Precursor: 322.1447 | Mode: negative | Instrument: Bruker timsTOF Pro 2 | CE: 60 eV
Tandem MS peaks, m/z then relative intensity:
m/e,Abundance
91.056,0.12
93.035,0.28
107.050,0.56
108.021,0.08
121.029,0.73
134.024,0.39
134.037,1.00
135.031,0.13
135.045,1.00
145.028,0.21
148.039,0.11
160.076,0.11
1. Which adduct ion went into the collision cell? [M-H]-
2. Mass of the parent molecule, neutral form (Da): 323.1521
3. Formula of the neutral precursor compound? C20H21NO3
4. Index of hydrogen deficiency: 11
5. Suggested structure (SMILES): O=C(N1CCOc2ccc(O)cc2C1)C1(c2ccccc2)CCC1
